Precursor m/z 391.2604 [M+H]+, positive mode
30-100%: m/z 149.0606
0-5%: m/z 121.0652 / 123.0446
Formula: C22H34N2O4
Precursor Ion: C22H35N2O4+
Smiles: CCC(CC)(CC)C(=O)NCC1COCCN1Cc1ccc2c(c1)OCCO2
Instrument: Bruker timsTOF Pro 2
Collision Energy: 40 eV
Ccs: 196.9
